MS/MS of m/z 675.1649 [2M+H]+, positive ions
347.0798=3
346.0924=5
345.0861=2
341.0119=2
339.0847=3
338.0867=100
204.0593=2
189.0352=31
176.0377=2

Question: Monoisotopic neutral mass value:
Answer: 337.0784
Question: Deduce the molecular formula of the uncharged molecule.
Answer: C16H16FNO4S
Question: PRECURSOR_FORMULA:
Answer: C32H33F2N2O8S2+
Question: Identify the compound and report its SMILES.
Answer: CS(=O)(=O)C1CCN(C(=O)c2ccc(-c3ccc(F)cc3)o2)C1
Question: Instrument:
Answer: Bruker timsTOF Pro 2
Question: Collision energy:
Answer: 40 eV
Question: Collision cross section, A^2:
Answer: 233.7
